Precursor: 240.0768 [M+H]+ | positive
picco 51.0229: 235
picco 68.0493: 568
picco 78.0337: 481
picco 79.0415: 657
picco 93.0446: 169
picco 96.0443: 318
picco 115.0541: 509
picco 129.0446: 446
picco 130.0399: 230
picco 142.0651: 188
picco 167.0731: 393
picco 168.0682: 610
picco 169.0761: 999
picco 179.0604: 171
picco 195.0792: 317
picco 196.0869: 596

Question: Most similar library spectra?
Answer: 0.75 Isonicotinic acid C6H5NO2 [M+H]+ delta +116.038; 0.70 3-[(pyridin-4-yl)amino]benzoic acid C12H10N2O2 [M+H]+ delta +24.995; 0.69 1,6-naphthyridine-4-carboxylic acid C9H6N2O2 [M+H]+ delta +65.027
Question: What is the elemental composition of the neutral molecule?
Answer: C13H9N3O2
Question: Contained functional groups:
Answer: carboxylic acid, benzene ring, pyridine, pyrazole
Question: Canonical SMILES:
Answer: O=C(O)c1ncccc1-n1ncc2ccccc21
Question: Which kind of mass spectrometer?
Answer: Orbitrap ID-X
Question: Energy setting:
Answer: 60% (normalized)
